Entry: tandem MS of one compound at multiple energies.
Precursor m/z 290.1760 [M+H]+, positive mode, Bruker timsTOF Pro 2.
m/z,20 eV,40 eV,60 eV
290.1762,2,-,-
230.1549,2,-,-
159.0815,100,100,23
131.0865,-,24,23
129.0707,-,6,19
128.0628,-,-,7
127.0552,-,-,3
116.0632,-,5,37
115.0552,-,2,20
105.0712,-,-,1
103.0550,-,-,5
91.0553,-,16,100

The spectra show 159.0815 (C11H11O+) as the strongest signal at low energy, with 91.0553 (C7H7+) taking its place at high energy.
Peak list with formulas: 159.0815 C11H11O+, 131.0865 C10H11+, 129.0707 C10H9+, 116.0632 C9H8+, 115.0552 C9H7+, 91.0553 C7H7+
Give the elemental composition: C17H23NO3
Assigned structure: COC(=O)C(NC(=O)c1ccc2c(c1)CCCC2)C(C)C
